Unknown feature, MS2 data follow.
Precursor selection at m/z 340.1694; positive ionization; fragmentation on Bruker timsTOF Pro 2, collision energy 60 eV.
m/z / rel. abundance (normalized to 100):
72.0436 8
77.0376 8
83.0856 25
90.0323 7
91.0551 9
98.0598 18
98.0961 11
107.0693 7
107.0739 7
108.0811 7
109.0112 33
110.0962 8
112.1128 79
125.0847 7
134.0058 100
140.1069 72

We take [M+H]+, so the intact neutral weighs 340.1694 - 1.0073 = 339.1621 Da.
Formula: C16H25N3O3S, +1.4 ppm, RDBE 6 (one of 41 candidates at 10 ppm).
Explaining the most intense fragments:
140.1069 C8H14NO+, loss of C8H12N2O2S
134.0058 C7H4NS+, loss of C9H22N2O3
112.1128 C7H14N+, loss of C9H12N2O3S
109.0112 C6H5S+, loss of C10H21N3O3
83.0856 C6H11+, loss of C10H15N3O3S
For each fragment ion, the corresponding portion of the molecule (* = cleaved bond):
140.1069 *C(=O)C1CCN(C)C(C)C1
112.1128 *C1CCN(C)C(C)C1
Conclusion: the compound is c1cccc(S(N)(=O)=O)c1CN(C)C(=O)C1CCN(C)C(C)C1, formula C16H25N3O3S.
